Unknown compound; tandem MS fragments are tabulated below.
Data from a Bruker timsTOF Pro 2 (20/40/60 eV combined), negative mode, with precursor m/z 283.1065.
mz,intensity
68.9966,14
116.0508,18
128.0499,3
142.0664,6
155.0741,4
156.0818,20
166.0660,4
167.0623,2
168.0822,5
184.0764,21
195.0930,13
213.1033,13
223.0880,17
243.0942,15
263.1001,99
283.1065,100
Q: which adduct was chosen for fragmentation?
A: [M-H]-
Q: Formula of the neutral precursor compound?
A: C14H15F3N2O
Q: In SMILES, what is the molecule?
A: FC(F)(F)CNC(=O)CCCc1c[nH]c2ccccc12
